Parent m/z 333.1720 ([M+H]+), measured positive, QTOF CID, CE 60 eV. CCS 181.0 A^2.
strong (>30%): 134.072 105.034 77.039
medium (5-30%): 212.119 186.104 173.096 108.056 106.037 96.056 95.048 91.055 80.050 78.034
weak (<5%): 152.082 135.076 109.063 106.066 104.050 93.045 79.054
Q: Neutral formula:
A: C20H20N4O
Q: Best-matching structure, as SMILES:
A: C1Cc2nnc(Cc3ccccc3)n2CC1NC(=O)c1ccccc1
